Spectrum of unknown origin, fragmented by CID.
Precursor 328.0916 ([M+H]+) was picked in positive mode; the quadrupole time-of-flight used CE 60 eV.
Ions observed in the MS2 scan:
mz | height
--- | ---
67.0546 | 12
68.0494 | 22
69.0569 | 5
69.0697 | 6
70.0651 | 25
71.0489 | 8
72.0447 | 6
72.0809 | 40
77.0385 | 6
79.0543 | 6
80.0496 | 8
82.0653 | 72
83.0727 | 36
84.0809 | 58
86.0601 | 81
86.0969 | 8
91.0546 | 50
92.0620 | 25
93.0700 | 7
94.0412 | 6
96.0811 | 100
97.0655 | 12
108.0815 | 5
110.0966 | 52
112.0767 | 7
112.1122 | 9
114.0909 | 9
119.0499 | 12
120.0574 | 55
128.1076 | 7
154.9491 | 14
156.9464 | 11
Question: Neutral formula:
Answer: C15H22BrNO2
Question: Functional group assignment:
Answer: alcohol, tertiary amine, benzene ring, piperidine, aryl bromide
Question: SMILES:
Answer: C1(C(C)O)CCCN(CCOc2ccccc2Br)C1
